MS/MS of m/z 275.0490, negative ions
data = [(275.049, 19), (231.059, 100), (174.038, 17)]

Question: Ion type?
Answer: [M-H]-
Question: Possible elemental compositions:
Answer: C14H5FN6 (+1.1 ppm), C7H13N6O2PS (+1.6 ppm), C13H12N2O3S (-2.1 ppm), C11H6F2N6O (-3.0 ppm), C9H15ClF2O5 (-4.8 ppm); 24 CHNOPSFCl formulas within 5 ppm
Question: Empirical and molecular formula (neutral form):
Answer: C13H12N2O3S
Question: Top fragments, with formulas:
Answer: 231.059 C12H11N2OS-; 174.038 C10H8NS-
Question: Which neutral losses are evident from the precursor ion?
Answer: CO2 (carbon dioxide) to 231.059
Question: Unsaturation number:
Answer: 9
Question: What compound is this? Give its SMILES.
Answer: CNC(=O)c1sc(-c2cccc(C(=O)O)c2)nc1C
Question: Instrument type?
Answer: Orbitrap ID-X
Question: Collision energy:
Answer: NCE 20%
